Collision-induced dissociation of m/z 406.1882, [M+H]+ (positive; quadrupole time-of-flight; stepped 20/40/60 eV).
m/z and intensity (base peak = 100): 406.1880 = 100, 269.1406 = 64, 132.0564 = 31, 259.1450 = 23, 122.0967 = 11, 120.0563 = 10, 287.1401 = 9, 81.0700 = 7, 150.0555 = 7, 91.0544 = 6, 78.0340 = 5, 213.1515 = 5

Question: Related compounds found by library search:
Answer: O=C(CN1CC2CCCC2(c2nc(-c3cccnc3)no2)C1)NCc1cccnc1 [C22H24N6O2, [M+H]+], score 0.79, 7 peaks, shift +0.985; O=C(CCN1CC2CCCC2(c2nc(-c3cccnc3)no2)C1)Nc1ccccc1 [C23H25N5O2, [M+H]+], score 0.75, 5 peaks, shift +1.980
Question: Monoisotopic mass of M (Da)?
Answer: 405.1801
Question: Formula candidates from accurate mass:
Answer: C22H23N5O3 (+2.1 ppm), C14H34Cl2N5O2P (-4.4 ppm), C15H28N5O6P (+7.9 ppm), C13H30F2N5O3PS (+8.4 ppm); 105 CHNOPSFCl formulas within 10 ppm
Question: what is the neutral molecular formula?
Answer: C22H23N5O3
Question: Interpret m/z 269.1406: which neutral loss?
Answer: C7H7NO2
Question: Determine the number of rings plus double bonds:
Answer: 14
Question: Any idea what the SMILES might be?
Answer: O=[N+]([O-])c1ccc(CCN2CC3CCCC3(c3nc(-c4cccnc4)no3)C2)cc1
